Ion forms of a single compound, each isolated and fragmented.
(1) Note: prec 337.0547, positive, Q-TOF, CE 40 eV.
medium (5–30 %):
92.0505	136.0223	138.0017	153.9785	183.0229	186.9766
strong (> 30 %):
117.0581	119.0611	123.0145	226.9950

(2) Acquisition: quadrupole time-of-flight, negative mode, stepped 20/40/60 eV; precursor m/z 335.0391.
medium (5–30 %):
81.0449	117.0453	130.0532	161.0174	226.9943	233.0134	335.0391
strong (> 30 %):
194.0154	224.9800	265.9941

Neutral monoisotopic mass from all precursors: 336.0474 from 337.0547 as [M+H]+; 336.0464 from 335.0391 as [M-H]-.
- Molecular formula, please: C12H12N6O2S2
- Base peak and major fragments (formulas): from the [M-H]- precursor, 265.9941 C9H6N4O2S2-, 226.9943 C8H7N2O2S2-, 224.9800 C8H5N2O2S2-, 130.0532 C8H6N2-, 117.0453 C7H5N2-
- Putative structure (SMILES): C=CCn1nnnc1SCC1=Nc2ccccc2S(=O)(=O)N1
- What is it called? 3-({[1-(prop-2-en-1-yl)-1H-1,2,3,4-tetrazol-5-yl]sulfanyl}methyl)-2H-1lambda6,2,4-benzothiadiazine-1,1-dione
